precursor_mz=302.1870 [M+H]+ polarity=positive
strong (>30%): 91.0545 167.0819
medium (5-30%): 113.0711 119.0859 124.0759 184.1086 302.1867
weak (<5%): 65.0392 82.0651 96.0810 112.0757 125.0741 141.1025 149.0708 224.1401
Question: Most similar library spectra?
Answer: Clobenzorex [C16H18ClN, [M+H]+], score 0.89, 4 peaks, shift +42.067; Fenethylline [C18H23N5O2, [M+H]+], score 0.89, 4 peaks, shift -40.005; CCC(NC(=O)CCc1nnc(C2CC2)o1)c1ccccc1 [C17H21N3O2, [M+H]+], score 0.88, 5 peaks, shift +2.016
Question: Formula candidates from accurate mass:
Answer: C12H26F3N3S (-0.8 ppm), C17H23N3O2 (+2.3 ppm), C14H27ClF3N (+4.4 ppm), C12H24ClN7 (+5.2 ppm), C14H27N3O2S (-8.9 ppm); 15 CHNOPSFCl formulas within 10 ppm
Question: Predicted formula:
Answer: C17H23N3O2
Question: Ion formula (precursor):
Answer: C17H24N3O2+
Question: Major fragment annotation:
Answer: 184.1086 C8H14N3O2+, 167.0819 C8H11N2O2+, 91.0545 C7H7+
Question: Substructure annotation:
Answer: lactam; urea; benzene ring; pyrrolidine
Question: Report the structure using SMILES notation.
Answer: CCC(NC(=O)N1CCC2(CNC(=O)C2)C1)c1ccccc1
Question: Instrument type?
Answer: Bruker timsTOF Pro 2
Question: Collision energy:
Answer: stepped 20/40/60 eV
Question: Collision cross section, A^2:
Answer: 178.2
